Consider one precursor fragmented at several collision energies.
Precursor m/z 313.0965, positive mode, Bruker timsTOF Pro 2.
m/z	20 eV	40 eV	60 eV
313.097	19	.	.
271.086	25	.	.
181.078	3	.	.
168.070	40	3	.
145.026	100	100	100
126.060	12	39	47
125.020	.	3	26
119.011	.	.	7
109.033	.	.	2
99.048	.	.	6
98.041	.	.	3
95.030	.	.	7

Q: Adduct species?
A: [M+H]+
Q: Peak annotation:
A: 271.086 C13H11F4N2+; 168.070 C8H9FN2O+; 145.026 C7H4F3+; 125.020 C7H3F2+
Q: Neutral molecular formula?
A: C15H12F4N2O
Q: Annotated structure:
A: CC(=O)Nc1cc(NCc2cc(F)c(F)cc2F)ccc1F
